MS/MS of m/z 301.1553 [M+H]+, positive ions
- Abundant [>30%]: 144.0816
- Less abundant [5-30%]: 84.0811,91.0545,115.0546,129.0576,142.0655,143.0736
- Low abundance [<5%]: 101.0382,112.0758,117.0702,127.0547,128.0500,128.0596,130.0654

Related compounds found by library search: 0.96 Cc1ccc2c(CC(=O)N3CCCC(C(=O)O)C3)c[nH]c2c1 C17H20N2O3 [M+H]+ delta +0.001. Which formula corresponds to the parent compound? C17H20N2O3. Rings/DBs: 9. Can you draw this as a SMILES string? Cc1cccc2[nH]cc(CC(=O)N3CCCC(C(=O)O)C3)c12. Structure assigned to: 1-[2-(4-methyl-1H-indol-3-yl)acetyl]piperidine-3-carboxylic acid. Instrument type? Bruker timsTOF Pro 2. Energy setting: 60 eV. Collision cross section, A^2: 169.0.
